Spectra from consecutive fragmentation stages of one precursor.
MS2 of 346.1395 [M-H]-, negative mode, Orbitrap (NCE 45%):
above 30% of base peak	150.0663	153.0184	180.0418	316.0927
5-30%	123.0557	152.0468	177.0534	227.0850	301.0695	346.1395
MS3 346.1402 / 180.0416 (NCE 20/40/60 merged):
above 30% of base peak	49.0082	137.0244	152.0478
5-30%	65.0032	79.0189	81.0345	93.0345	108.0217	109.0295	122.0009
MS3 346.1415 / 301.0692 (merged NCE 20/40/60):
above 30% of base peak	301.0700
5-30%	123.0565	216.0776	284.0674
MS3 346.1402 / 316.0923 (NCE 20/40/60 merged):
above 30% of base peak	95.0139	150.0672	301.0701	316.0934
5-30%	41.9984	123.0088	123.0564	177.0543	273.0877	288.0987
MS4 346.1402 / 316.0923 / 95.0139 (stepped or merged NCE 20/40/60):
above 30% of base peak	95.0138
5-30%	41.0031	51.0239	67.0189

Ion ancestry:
C17H20N3O5-, minus C3H9 gives C14H11N3O5-
C17H20N3O5-, minus C2H6 gives C15H14N3O5-
FORMULA	C17H21N3O5
SMILES	Cc1[nH]c(CNC(=O)c2cc(OC)c(OC)c(OC)c2)nc(=O)c1C
